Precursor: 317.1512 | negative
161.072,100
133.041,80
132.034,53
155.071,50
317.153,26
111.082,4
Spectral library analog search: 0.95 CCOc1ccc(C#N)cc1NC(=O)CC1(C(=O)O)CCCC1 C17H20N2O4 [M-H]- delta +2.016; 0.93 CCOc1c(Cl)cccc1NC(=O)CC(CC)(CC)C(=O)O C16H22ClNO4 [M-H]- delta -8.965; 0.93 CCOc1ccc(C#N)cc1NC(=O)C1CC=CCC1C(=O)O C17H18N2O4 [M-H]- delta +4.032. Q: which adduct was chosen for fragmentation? [M-H]-. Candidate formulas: C17H22N2O4 (+1.6 ppm), C15H24F2N2OS (+2.3 ppm), C10H19FN8O3 (+6.5 ppm), C17H25ClF2O (+7.2 ppm), C12H20F2N6O2 (-9.8 ppm); 33 CHNOPSFCl formulas within 10 ppm. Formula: C17H22N2O4. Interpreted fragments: 161.072 C9H9N2O-, 155.071 C8H11O3-, 133.041 C7H5N2O-, 132.034 C7H4N2O-, 111.082 C7H11O-. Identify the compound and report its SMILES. CCOc1ccc(C#N)cc1NC(=O)CC(CC)(CC)C(=O)O. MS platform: Bruker timsTOF Pro 2. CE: 20 eV. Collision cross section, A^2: 175.3.
